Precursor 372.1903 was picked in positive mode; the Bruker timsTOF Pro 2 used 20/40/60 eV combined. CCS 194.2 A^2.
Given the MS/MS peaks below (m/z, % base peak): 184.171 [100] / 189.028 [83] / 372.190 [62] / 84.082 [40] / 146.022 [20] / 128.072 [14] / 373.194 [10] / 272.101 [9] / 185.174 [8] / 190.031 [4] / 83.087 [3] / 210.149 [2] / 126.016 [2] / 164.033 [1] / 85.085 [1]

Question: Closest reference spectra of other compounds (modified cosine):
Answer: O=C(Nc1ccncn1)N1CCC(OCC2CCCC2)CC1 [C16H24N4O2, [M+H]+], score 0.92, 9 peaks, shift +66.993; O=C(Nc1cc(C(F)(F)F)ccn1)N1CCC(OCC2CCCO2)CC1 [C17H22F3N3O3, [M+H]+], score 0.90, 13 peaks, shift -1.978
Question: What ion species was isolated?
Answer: [M+H]+
Question: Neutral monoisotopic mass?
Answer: 371.1821
Question: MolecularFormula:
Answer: C18H24F3N3O2
Question: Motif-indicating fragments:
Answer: 84.082 = tetrahydropyridinium (piperidine type)
Question: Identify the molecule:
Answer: 4-(cyclopentylmethoxy)-N-[4-(trifluoromethyl)pyridin-2-yl]piperidine-1-carboxamide
Question: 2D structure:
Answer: O=C(Nc1cc(C(F)(F)F)ccn1)N1CCC(OCC2CCCC2)CC1
